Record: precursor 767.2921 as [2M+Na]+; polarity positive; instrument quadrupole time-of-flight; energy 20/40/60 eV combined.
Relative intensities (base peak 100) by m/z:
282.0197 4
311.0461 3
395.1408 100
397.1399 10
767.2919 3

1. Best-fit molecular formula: C20H24N2O3S
2. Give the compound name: N-[3-(2,2,3,3-tetramethylazetidine-1-carbonyl)-4H,5H,6H-cyclopenta[b]thiophen-2-yl]furan-2-carboxamide
3. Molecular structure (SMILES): CC1(C)CN(C(=O)c2c(NC(=O)c3ccco3)sc3c2CCC3)C1(C)C
